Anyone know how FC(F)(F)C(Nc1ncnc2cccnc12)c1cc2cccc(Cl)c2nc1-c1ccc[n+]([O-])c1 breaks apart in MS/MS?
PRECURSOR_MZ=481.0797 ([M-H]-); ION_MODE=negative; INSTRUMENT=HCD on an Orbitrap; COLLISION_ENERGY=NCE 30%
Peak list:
30-100% at m/z 441.0657, 360.0441, 414.0547, 403.0487, 421.0593.
5-30% at m/z 372.0446, 398.0602, 420.0520.
